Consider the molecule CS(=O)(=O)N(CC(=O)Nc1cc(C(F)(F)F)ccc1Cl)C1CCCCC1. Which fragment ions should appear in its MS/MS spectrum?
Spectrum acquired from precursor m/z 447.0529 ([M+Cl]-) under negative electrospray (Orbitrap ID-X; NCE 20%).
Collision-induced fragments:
<78.9852, 3>;<216.0693, 12>;<333.0980, 13>;<411.0763, 100>
